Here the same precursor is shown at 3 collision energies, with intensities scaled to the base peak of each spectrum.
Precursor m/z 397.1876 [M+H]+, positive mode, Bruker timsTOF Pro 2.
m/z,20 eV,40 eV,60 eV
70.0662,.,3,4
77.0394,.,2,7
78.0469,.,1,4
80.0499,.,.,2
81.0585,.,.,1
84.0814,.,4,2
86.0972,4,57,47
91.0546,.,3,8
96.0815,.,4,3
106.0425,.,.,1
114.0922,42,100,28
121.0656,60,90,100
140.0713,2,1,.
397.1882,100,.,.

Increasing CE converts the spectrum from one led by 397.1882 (C21H25N4O4+) to one led by 121.0656 (C8H9O+).
fragments	121.0656 C8H9O+, 114.0922 C6H12NO+, 86.0972 C5H12N+
formula	C21H24N4O4
smiles	c1cc(OC)ccc1COc1ccc(-c2noc(C3CN(C)CC(C)O3)n2)cn1
